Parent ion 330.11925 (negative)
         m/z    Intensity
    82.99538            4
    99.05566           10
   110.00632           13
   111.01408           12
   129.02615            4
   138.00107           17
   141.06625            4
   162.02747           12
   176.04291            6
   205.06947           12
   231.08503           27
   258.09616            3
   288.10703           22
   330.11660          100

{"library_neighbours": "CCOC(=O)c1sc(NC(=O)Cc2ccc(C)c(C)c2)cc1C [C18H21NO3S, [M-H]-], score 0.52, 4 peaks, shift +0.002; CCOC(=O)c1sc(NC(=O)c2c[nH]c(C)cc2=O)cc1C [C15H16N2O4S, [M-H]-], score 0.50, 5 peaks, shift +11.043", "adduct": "[M-H]-", "formula": "C13H16F3N5O2", "smiles": "FC(F)(F)c1cc(N2CCN(C(=O)CNC(C)=O)CC2)ncn1", "instrument": "Orbitrap ID-X", "collision_energy": "merged NCE 20/45/60"}
